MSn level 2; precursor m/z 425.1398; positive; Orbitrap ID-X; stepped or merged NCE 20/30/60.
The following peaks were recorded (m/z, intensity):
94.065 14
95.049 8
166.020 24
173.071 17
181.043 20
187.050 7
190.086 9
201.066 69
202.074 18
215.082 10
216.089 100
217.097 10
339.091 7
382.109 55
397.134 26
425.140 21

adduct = [M+H]+
neutral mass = 424.1318
precursor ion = C20H21N6O3S+
fragments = 201.066 C11H9N2O2+; 187.050 C10H7N2O2+; 173.071 C10H9N2O+; 95.049 C6H7O+; 94.065 C6H8N+
formula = C20H20N6O3S
rdbe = 14
class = Triazoles
groups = methoxy; aniline nitrogen; benzene ring
smiles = COc1cc(OC)cc(-n2nnc(-c3nsc(Nc4ccccc4OC)n3)c2C)c1
